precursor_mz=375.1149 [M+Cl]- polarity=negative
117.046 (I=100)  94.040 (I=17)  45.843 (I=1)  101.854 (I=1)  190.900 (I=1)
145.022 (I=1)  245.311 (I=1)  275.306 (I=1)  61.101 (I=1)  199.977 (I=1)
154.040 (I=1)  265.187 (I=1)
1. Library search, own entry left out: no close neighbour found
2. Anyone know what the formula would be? C17H17FN6O
3. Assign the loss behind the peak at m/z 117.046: C10H12ClFN4O
4. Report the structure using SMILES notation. O=C(NCC1CC(F)CN1c1cccnn1)c1ccc2nccn2c1
5. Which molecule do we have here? N-{[(2S,4S)-4-fluoro-1-(pyridazin-3-yl)pyrrolidin-2-yl]methyl}imidazo[1,2-a]pyridine-6-carboxamide
6. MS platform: Bruker timsTOF Pro 2
7. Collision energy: 60 eV
8. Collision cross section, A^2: 187.4
